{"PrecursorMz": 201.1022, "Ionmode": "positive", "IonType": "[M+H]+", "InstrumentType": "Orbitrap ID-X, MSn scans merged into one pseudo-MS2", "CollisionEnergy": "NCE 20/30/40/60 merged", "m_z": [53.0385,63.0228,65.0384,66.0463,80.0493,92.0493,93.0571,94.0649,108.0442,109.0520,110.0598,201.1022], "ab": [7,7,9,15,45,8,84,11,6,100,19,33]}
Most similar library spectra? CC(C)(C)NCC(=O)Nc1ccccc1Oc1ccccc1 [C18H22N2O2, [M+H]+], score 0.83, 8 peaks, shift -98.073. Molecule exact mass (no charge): 200.0950. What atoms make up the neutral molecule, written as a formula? C12H12N2O. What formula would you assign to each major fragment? 109.0520 C6H7NO+; 93.0571 C6H7N+; 80.0493 C5H6N+. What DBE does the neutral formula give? 8. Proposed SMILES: Oc1ccccc1NCc1ccccn1.
